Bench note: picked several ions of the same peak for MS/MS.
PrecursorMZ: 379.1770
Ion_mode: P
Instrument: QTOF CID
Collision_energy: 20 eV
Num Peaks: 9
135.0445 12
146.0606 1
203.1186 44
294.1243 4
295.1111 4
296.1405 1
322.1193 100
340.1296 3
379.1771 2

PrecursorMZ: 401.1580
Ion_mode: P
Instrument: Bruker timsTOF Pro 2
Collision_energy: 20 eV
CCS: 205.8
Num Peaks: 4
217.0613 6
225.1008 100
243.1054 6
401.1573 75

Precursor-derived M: 378.1697 from 379.1770 as [M+H]+, 378.1688 from 401.1580 as [M+Na]+.
1. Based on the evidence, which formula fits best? C21H22N4O3
2. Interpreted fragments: from the [M+H]+ precursor, 322.1193 C18H16N3O3+, 294.1243 C17H16N3O2+, 203.1186 C12H15N2O+
3. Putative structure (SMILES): COc1ccc(-c2nc(CNc3cc(C(=O)NC4CC4)ccc3C)no2)cc1
4. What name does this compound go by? N-cyclopropyl-3-({[5-(4-methoxyphenyl)-1,2,4-oxadiazol-3-yl]methyl}amino)-4-methylbenzamide
